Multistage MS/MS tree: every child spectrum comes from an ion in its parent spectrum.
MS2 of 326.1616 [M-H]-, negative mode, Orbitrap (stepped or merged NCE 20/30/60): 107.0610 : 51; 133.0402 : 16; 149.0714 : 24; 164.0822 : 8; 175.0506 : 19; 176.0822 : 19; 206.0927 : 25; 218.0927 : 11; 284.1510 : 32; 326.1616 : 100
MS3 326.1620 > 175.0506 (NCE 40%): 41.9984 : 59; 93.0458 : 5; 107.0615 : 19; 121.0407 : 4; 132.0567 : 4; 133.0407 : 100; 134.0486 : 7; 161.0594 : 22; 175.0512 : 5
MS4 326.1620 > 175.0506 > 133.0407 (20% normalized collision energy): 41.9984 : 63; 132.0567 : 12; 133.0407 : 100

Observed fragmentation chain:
C17H20N5O2- -(C8H13N3)-> C9H7N2O2- -(C2H2O)-> C7H5N2O-
Formula: C17H21N5O2
Smiles: CC(=O)Nc1cccc(NC(=O)CN2Cc3cn[nH]c3C(C)C2)c1
